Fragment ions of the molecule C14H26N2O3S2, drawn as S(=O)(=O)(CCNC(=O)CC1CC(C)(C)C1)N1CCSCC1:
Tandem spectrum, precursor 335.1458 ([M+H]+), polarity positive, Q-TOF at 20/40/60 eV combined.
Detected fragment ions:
76.0220 23 C2H6NS+
97.1014 67 C7H13+
104.0533 338 C4H10NS+
125.0966 22 C8H13O+
168.1389 115 C10H18NO+
211.0581 51
232.1014 999 C10H18NO3S+
